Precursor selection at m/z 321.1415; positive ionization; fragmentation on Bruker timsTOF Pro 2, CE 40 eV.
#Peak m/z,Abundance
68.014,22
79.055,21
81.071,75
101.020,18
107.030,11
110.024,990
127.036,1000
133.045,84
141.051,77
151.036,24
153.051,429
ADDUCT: [M+H]+
FORMULA: C17H18F2N2O2
SMILES: Cc1ocnc1C(=O)NCC1(c2cccc(F)c2F)CCCC1
